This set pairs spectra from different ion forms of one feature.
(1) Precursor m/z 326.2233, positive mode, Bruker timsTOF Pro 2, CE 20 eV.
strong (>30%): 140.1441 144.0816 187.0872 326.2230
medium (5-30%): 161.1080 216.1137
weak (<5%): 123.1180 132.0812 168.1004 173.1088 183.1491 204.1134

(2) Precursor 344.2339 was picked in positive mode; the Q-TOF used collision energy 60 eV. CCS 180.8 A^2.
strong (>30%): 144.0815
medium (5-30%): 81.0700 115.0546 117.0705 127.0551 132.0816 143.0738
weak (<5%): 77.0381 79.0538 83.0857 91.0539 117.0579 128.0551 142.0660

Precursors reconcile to 343.2266 from 326.2233 as [M+H-H2O]+, 343.2266 from 344.2339 as [M+H]+.
Q: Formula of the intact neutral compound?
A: C20H29N3O2
Q: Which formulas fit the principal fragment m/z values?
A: from the [M+H-H2O]+ precursor, 216.1137 C12H14N3O+, 187.0872 C11H11N2O+, 161.1080 C10H13N2+, 144.0816 C10H10N+, 140.1441 C9H18N+
Q: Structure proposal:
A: CC(O)(CNC(=O)NCCc1c[nH]c2ccccc12)C1CCCCC1
